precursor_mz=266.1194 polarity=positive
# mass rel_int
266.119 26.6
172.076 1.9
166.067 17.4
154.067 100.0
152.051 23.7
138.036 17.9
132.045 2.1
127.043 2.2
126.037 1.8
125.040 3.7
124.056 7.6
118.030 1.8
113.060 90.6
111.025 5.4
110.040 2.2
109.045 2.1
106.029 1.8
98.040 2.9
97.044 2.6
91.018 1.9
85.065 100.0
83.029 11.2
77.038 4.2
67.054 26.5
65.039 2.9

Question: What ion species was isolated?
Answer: [M+H]+
Question: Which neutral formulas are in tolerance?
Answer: C7H16FN7OS (+0.1 ppm), C14H16FNO3 (+2.6 ppm), C10H15N7S (+4.4 ppm), C12H13F2N5 (-6.7 ppm), C17H15NO2 (+7.0 ppm); 16 CHNOPSFCl formulas within 10 ppm
Question: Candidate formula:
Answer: C14H16FNO3
Question: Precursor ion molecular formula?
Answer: C14H17FNO3+
Question: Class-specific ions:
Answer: 77.038 = phenyl
Question: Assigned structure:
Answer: O=C(C1CCCOC1)N1CCOc2cccc(F)c21
Question: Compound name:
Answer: 5-fluoro-4-(oxane-3-carbonyl)-3,4-dihydro-2H-1,4-benzoxazine
Question: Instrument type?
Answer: Bruker timsTOF Pro 2
Question: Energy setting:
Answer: stepped 20/40/60 eV
Question: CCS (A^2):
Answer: 151.0
